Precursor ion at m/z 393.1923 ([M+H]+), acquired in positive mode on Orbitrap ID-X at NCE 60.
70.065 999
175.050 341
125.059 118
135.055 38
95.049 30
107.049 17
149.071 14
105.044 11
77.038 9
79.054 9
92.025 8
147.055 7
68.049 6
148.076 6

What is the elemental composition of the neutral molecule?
C22H24N4O3
Hallmark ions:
70.065 = pyrrolinium (proline/pyrrolidine immonium)
Which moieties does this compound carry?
methoxy, urea, benzene ring, pyrrolidine
Any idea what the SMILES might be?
COc1cccc(-c2noc(C3CCCN3C(=O)Nc3cc(C)cc(C)c3)n2)c1
Chemical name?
N-(3,5-dimethylphenyl)-2-[3-(3-methoxyphenyl)-1,2,4-oxadiazol-5-yl]pyrrolidine-1-carboxamide
